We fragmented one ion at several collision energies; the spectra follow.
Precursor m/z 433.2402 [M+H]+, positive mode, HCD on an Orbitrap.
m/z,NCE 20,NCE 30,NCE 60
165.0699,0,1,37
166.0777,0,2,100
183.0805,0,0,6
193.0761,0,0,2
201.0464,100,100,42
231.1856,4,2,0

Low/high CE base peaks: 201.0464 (C13H10Cl+) / 166.0777 (C13H10+).
FRAGMENTS	201.0464 C13H10Cl+, 166.0777 C13H10+, 165.0699 C13H9+
FORMULA	C28H33ClN2
SMILES	CC(C)(C)c1ccc(CN2CCN(C(c3ccccc3)c3ccc(Cl)cc3)CC2)cc1
NAME	Buclizine
